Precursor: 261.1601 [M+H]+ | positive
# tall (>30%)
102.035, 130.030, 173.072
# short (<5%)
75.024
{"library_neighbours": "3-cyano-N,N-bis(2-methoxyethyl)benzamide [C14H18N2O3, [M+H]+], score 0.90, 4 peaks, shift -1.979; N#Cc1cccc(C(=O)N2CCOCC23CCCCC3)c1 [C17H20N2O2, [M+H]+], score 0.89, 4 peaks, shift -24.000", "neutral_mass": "260.1525", "formula": "C15H20N2O2", "fragments": "173.072 C10H9N2O+; 130.030 C8H4NO+; 102.035 C7H4N+", "smiles": "COCCN(CC(C)C)C(=O)c1cccc(C#N)c1", "name": "3-cyano-N-(2-methoxyethyl)-N-(2-methylpropyl)benzamide", "instrument": "Bruker timsTOF Pro 2", "collision_energy": "40 eV", "ccs": "163.3"}
